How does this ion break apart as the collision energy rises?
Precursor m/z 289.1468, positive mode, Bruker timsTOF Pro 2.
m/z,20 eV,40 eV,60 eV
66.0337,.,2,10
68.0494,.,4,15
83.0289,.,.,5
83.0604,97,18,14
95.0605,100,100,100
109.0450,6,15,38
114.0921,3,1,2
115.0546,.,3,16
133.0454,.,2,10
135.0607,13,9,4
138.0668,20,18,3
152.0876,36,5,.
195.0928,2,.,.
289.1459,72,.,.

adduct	[M+H]+
formula	C15H17FN4O
name	3-[(1R,2S)-2-(3-fluorophenyl)cyclopropyl]-1-[(3-methyl-1H-pyrazol-4-yl)methyl]urea
smiles	Cc1n[nH]cc1CNC(=O)NC1CC1c1cccc(F)c1
